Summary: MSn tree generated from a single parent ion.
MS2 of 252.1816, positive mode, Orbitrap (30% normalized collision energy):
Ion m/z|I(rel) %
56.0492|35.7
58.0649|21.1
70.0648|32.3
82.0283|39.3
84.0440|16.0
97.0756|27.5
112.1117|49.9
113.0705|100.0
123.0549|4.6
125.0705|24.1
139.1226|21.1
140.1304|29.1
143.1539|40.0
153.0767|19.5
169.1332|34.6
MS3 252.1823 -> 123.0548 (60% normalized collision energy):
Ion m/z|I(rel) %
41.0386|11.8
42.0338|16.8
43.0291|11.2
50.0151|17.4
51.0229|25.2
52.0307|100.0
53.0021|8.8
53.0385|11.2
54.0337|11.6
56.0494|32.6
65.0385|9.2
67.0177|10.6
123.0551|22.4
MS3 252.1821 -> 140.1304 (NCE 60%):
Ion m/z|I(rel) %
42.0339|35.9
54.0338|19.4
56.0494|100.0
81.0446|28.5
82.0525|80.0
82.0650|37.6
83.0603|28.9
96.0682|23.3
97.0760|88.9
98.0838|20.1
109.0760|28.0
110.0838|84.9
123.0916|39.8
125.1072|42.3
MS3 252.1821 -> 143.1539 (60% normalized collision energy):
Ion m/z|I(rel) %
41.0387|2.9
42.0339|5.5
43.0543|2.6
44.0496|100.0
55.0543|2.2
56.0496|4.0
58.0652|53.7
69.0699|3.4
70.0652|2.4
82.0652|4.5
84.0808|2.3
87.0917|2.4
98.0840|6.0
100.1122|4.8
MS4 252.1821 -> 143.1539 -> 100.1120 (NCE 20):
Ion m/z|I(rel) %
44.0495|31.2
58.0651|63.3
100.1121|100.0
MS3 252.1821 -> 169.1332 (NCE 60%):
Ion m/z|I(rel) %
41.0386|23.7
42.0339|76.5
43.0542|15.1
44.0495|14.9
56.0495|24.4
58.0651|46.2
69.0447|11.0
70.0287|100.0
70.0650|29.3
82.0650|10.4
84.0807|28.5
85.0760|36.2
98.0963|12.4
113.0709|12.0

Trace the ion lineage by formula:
C12H22N5O+ -(C6H15N3)-> C6H7N2O+
C12H22N5O+ -(C4H6N3O)-> C8H16N2+
C12H22N5O+ -(C4H3N3O)-> C8H19N2+ -(C2H5N)-> C6H14N+
C12H22N5O+ -(C3H5N3)-> C9H17N2O+
Adduct: [M+H]+
Formula: C12H21N5O
Smiles: CC(C)C1CN(C)CCN1C(=O)c1cnnn1C
